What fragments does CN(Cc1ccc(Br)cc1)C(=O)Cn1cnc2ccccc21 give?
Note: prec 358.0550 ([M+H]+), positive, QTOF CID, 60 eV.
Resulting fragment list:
[89.0388, 132] C7H5+, [90.0465, 278] C7H6+, [104.0492, 31], [104.0622, 40] C8H8+, [119.0603, 57] C7H7N2+, [120.0568, 28], [131.0608, 279] C8H7N2+, [154.9493, 50] C6H4Br+, [168.9652, 1000] C7H6Br+
